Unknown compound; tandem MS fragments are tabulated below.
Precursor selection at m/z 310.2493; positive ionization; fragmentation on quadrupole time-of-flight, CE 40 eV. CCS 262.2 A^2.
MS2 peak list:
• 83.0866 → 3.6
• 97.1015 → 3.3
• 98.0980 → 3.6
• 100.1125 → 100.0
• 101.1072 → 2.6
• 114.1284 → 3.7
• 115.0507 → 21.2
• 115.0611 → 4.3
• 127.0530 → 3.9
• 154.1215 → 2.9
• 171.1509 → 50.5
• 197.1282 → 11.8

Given [M+H]+, one obtains M = 310.2493 - 1.0073 = 309.2420 Da.
There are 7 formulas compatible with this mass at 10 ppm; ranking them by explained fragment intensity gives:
C17H31N3O2 +1.3 ppm, 96%
C10H28FN9O +6.3 ppm, 86%
C13H27N9 +10.0 ppm, 64%
C15H30F3N3 +9.2 ppm, 61%
Fragment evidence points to C17H31N3O2; deviation +1.3 ppm, 4 rings plus double bonds.
My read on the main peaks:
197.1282 C10H17N2O2+, loss of C7H15N
171.1509 C9H19N2O+, loss of C8H13NO
115.0507 C4H7N2O2+, loss of C13H25N
114.1284 C7H16N+, loss of C10H16N2O2
100.1125 C6H14N+, loss of C11H18N2O2
Our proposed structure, C(=O)(NC1CCCCCC1)NC(C)C(=O)N1CCCCC1C, matches the formula C17H31N3O2.
